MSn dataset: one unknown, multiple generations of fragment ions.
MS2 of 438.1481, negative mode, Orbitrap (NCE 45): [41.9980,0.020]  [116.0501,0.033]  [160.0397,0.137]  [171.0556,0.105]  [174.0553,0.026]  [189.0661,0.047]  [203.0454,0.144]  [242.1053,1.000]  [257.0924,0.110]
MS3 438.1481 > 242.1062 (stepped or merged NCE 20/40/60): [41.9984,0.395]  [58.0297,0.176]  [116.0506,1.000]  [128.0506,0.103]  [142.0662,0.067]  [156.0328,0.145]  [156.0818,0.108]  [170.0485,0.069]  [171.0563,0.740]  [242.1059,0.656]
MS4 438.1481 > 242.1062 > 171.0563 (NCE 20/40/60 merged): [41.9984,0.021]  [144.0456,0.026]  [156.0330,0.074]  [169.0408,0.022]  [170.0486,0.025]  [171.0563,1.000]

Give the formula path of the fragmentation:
C23H24N3O4S- -(C9H10NO2S)-> C14H14N2O2-
ADDUCT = [M-H]-
FORMULA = C23H25N3O4S
SMILES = c1(NC(C)=O)onc(CC)c1-c1ccc(C)c(S(=O)(=O)N2CCCc3ccccc32)c1
NAME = N-{3-ETHYL-4-[4-METHYL-3-(1,2,3,4-TETRAHYDROQUINOLINE-1-SULFONYL)PHENYL]-1,2-OXAZOL-5-YL}ACETAMIDE
